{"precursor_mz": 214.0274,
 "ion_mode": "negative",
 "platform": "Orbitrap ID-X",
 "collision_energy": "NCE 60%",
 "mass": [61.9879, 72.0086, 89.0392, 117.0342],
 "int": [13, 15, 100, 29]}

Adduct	[M-H]-
Candidate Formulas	C8H10NO4P (-0.3 ppm), C9H10ClNO3 (-1.1 ppm), C4H11Cl2N5O (+2.8 ppm), C5H8F3N3OS (+3.1 ppm); 7 CHNOPSFCl formulas within 5 ppm
Formula	C9H10ClNO3
Class	Carboxylic acids and derivatives / Amino acids, peptides, and analogues
Np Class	Amino acids and Peptides > Small peptides > Aminoacids
Smiles	NC(Cc1ccc(O)c(Cl)c1)C(=O)O
Name	3-Chloro-L-tyrosine
